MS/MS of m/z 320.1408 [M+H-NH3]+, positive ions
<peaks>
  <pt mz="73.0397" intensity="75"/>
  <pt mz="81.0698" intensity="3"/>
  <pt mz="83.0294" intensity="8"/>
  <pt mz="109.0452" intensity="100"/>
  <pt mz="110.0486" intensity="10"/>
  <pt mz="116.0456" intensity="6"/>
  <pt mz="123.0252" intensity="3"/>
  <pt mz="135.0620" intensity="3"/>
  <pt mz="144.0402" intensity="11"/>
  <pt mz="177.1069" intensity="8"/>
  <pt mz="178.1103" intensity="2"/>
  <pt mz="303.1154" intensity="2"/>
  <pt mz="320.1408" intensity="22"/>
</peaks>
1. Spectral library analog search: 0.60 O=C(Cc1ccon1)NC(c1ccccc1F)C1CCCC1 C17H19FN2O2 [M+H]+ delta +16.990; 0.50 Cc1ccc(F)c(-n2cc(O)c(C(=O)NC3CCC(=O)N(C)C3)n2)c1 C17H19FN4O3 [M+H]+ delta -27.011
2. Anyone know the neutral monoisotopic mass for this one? 336.1598
3. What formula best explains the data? C16H21FN4O3
4. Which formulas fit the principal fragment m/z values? 177.1069 C12H14F+; 144.0402 C4H6N3O3+; 135.0620 C9H8F+; 116.0456 C3H6N3O2+; 109.0452 C7H6F+; 73.0397 C2H5N2O+
5. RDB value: 8
6. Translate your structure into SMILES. NC(=O)C(NC(=O)NCC1(c2ccc(F)cc2)CCCC1)C(N)=O
7. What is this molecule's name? 2-[({[1-(4-fluorophenyl)cyclopentyl]methyl}carbamoyl)amino]propanediamide
8. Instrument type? Bruker timsTOF Pro 2
9. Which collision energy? 20/40/60 eV combined
10. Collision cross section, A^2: 170.2
